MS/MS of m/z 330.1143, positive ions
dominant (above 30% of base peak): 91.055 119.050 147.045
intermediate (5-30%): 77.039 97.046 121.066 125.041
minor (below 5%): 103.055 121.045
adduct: [M+H]+
candidate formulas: C13H19F4NO2S (-0.7 ppm), C18H16FNO4 (+2.1 ppm), C14H15N7OS (+3.5 ppm), C11H19N7OS2 (-6.8 ppm), C11H13F2N7O3 (+6.8 ppm); 60 CHNOPSFCl formulas within 10 ppm
formula: C18H16FNO4
groups: carboxylic acid, amide, benzene ring, aryl fluoride
smiles: O=C(O)CC(NC(=O)c1ccc2c(c1)CCO2)c1ccc(F)cc1
instrument: Bruker timsTOF Pro 2
collision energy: 60 eV
ccs: 177.9
